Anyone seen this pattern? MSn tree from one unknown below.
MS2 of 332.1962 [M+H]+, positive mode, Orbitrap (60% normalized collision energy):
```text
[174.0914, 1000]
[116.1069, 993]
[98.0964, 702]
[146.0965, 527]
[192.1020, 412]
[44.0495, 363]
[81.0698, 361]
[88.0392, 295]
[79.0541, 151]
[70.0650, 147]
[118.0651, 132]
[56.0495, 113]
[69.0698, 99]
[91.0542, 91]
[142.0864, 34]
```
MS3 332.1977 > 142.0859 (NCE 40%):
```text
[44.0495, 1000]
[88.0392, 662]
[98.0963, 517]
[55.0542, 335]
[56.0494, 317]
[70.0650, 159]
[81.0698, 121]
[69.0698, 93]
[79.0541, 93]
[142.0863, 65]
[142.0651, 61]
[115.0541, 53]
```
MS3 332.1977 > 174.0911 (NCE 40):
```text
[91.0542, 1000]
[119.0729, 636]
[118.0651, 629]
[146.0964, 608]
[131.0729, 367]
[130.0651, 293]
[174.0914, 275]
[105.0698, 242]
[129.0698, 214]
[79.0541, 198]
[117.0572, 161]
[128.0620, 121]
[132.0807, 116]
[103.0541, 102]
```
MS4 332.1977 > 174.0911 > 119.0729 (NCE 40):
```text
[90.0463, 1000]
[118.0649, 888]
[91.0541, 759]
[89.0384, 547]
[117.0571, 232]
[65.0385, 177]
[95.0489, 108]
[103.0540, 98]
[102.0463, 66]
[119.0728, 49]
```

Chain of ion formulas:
C18H26N3O3+ -(C11H14N2O)-> C7H12NO2+
C18H26N3O3+ -(C7H14N2O2)-> C11H12NO+ -(C3H3O)-> C8H9N+
Which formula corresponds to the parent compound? C18H25N3O3
Proposed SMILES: O=C(NCc1cccc(N2CCCC2=O)c1)N1CCCC(CO)C1
